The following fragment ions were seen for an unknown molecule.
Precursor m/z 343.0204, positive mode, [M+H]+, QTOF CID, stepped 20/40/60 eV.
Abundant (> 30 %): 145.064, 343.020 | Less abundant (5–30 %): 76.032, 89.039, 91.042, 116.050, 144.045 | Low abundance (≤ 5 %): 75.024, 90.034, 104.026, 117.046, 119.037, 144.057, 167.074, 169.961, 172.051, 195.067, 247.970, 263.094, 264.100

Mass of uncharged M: 342.0116
Precursor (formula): C15H12BrN4O+
Which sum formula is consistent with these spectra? C15H11BrN4O
What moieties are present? amide; benzene ring; aryl bromide
What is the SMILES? O=C(Nc1ccccc1Br)c1cccc(-n2ccnn2)c1
